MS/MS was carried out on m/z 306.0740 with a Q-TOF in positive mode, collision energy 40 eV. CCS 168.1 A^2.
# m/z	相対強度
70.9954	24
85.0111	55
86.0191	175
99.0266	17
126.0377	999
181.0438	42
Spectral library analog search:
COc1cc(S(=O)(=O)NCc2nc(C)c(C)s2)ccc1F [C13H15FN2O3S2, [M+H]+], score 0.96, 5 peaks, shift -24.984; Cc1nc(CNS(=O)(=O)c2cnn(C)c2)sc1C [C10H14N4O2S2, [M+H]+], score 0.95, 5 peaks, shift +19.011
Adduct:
[M+H]+
Composition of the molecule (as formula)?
C14H15N3OS2
Precursor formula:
C14H16N3OS2+
Precursor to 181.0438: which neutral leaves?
C6H7NS
Unsaturation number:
9
Canonical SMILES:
Cc1nc(Cn2cnc3sc(C)c(C)c3c2=O)sc1C
